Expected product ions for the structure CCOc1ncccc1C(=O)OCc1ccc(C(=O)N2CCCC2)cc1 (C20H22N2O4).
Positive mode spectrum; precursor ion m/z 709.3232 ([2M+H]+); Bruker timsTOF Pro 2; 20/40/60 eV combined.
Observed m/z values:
355.166=100% = C20H23N2O4+
327.134=5% = C18H19N2O4+
234.149=8%
188.108=73% = C12H14NO+
160.113=9% = C11H14N+
91.055=3% = C7H7+
